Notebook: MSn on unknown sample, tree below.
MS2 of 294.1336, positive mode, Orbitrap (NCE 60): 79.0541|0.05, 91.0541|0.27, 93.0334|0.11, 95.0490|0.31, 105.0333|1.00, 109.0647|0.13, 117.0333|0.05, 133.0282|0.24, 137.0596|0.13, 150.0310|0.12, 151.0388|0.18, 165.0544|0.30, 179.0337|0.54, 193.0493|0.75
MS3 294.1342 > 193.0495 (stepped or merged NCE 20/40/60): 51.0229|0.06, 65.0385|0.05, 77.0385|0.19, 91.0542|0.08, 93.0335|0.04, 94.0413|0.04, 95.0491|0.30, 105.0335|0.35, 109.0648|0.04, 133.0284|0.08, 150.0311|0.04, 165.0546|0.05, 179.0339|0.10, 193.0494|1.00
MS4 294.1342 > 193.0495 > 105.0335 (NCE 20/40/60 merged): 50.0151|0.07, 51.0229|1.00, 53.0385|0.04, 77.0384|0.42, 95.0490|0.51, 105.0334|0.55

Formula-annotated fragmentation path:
C15H20NO5+ -(C5H11NO)-> C10H9O4+ -(C3H4O3)-> C7H5O+
Adduct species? [M+H]+. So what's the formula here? C15H19NO5. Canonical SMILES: N(CC1CCCO1)C(=O)c1cc(C(=O)O)c(OC)cc1C.
